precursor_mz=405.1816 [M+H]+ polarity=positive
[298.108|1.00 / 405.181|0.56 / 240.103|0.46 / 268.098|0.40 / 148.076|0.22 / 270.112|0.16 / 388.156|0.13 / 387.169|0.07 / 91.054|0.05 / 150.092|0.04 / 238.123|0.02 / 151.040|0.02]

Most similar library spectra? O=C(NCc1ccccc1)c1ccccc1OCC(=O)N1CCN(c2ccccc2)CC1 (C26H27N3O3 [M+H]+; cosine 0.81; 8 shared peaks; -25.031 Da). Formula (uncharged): C24H24N2O4. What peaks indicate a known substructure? 91.054 = benzyl/tropylium. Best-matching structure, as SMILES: COc1ccc(C)cc1NC(=O)COc1ccccc1C(=O)NCc1ccccc1. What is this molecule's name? N-benzyl-2-{[(2-methoxy-5-methylphenyl)carbamoyl]methoxy}benzamide. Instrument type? Bruker timsTOF Pro 2. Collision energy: 20 eV. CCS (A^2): 209.2.
